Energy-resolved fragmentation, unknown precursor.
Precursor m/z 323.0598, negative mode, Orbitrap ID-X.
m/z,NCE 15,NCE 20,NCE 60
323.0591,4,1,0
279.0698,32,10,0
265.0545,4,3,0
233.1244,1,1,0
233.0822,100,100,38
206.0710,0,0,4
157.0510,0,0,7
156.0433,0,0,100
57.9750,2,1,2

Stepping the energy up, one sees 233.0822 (C14H9N4-) lose its lead to 156.0433 (C8H4N4-).
ADDUCT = [M-H]-
FRAGMENTS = 279.0698 C15H11N4S-; 233.0822 C14H9N4-; 156.0433 C8H4N4-
FORMULA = C16H12N4O2S
SMILES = c1ccc2c(c1)n1c(SCC(=O)O)nnc1n2-c1ccccc1
